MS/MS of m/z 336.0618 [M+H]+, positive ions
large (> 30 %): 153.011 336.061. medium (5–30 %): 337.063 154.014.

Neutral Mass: 335.0536
Formula: C14H13ClF3NO3
Smiles: c1(C)ccc(C(=O)N2CCC(C(=O)O)(C(F)(F)F)C2)c(Cl)c1
Instrument: Bruker timsTOF Pro 2
Collision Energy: 20 eV
